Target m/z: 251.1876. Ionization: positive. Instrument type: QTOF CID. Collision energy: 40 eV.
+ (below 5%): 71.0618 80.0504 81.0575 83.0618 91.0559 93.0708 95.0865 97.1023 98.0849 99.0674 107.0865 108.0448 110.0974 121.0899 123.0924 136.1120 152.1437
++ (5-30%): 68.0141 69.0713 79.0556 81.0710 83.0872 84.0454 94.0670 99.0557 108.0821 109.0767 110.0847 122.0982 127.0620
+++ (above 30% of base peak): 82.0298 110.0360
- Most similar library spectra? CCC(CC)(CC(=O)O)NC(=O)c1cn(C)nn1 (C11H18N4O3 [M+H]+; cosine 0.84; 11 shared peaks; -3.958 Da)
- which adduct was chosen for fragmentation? [M+H]+
- Formula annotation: C13H22N4O
- Which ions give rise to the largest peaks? 127.0620 C4H7N4O+; 110.0360 C4H4N3O+; 94.0670 C6H8N+; 84.0454 C4H6NO+; 83.0872 C6H11+; 82.0298 C4H4NO+; 81.0710 C6H9+; 79.0556 C6H7+
- Best-matching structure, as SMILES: CCCCC1CCCC1NC(=O)c1cn(C)nn1
